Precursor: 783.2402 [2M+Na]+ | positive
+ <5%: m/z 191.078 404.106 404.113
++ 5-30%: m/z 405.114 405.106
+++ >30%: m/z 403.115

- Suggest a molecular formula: C17H21ClN4O4
- Structure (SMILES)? COc1cc(-c2noc(CCC(=O)N3CCC(N)C3)n2)cc(Cl)c1OC
- Instrument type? Bruker timsTOF Pro 2
- Energy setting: 40 eV
- CCS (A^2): 261.0
